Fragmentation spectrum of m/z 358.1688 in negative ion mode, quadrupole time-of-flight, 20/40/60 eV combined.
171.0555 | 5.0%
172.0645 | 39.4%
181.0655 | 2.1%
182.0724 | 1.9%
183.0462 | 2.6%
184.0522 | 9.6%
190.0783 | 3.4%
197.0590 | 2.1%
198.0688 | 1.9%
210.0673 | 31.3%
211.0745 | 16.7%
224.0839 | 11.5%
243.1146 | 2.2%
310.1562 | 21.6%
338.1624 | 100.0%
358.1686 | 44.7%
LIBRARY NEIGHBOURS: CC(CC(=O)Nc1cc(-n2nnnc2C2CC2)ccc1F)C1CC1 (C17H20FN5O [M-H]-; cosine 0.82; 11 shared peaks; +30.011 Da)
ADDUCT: [M-H]-
FORMULA: C18H22FN5O2
PRECURSOR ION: C18H21FN5O2-
FRAGMENTS: 338.1624 C18H20N5O2-, 211.0745 C14H11O2-
SMILES: c1(-n2nnnc2C2CC2)ccc(F)c(NC(=O)CCC2CCCOC2)c1
